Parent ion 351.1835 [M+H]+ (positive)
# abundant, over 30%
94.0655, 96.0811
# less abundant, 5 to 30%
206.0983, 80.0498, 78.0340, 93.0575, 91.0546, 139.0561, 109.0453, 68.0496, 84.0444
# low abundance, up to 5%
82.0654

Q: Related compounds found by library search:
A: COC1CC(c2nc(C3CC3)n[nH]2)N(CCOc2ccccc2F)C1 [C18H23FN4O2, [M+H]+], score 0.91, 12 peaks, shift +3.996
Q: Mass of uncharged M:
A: 350.1754
Q: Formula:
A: C17H23FN4O3
Q: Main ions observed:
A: 206.0983 C12H13FNO+, 139.0561 C8H8FO+, 109.0453 C7H6F+, 96.0811 C6H10N+, 94.0655 C6H8N+, 91.0546 C7H7+, 80.0498 C5H6N+, 78.0340 C5H4N+
Q: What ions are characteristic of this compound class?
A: 109.0453 = fluorobenzyl
Q: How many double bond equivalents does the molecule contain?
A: 8
Q: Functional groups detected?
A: methoxy; tertiary amine; benzene ring; pyrrolidine; aryl fluoride
Q: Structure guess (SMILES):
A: c1(OCCN2CC(OC)CC2c2n[nH]c(=O)n2CC)ccccc1F
Q: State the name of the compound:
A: 4-ethyl-3-[(2S,4S)-1-[2-(2-fluorophenoxy)ethyl]-4-methoxypyrrolidin-2-yl]-4,5-dihydro-1H-1,2,4-triazol-5-one
Q: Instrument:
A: Bruker timsTOF Pro 2
Q: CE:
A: 60 eV
Q: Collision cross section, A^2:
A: 181.3
